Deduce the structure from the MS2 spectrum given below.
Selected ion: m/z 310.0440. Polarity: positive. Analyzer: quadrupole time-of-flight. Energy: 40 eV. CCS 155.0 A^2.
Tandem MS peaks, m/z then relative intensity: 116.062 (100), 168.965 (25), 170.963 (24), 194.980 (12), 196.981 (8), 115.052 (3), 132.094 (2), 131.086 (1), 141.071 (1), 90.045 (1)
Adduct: [M+H-NH3]+
Precursor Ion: C14H17BrNO2+
Formula: C14H19BrN2O2
Rdbe: 6
Smiles: CN(CC(N)=O)C(=O)CCCCc1ccc(Br)cc1
